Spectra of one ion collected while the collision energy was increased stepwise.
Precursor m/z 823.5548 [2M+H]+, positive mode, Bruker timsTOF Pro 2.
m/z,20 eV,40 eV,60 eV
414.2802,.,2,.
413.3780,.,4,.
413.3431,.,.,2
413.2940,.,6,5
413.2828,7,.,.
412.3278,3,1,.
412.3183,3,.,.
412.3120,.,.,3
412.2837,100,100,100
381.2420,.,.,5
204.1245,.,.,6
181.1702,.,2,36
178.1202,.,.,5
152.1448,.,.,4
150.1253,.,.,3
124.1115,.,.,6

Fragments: 412.2837 C22H34N7O+, 181.1702 C11H21N2+
Formula: C22H33N7O
Smiles: Cc1cc(C)nc(-n2nc(C)cc2NC(=O)CN2CCCC3(CCN(C)CC3)C2)n1
